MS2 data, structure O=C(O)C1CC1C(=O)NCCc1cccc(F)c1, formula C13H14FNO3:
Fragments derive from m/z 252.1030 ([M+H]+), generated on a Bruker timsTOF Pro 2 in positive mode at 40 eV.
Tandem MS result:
m/z = 77.0395; 94.0293; 97.0454; 102.0470; 103.0550; 113.0243; 123.0613
int = 255; 65; 24; 30; 999; 37; 578
CCS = 156.6
